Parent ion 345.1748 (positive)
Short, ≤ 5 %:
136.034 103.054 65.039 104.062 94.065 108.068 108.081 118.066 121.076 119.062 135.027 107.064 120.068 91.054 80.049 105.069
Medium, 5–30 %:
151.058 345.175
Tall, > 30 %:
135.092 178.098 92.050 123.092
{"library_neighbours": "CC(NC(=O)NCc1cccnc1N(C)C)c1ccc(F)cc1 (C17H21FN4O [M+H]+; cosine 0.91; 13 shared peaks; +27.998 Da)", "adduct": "[M+H]+", "formula": "C18H24N4OS", "fragments": "178.098 C9H12N3O+, 151.058 C9H11S+, 135.092 C8H11N2+, 123.092 C7H11N2+, 92.050 C6H6N+", "smiles": "CSCC(NC(=O)NCc1cccnc1N(C)C)c1ccccc1", "instrument": "Bruker timsTOF Pro 2", "collision_energy": "stepped 20/40/60 eV", "ccs": "183.4"}
